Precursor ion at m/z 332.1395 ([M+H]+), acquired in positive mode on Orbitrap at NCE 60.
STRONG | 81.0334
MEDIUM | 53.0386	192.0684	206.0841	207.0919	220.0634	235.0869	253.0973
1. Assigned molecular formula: C20H17N3O2
2. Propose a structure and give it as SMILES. c1(-c2c(C(=O)NCc3ccco3)nc3ccccn23)ccc(C)cc1
3. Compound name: N-[(FURAN-2-YL)METHYL]-3-(4-METHYLPHENYL)IMIDAZO[1,2-A]PYRIDINE-2-CARBOXAMIDE
